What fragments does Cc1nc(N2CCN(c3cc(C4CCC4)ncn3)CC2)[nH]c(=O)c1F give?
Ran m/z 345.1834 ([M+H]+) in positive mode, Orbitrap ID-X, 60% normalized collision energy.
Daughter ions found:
121.0759, 0.047 C7H9N2+; 122.0712, 0.104 C6H8N3+; 148.0868, 1.000 C8H10N3+; 170.0724, 0.263 C7H9FN3O+; 174.1026, 0.052 C10H12N3+; 191.1289, 0.031 C10H15N4+; 196.0879, 0.336 C9H11FN3O+; 317.1519, 0.173 C15H18FN6O+
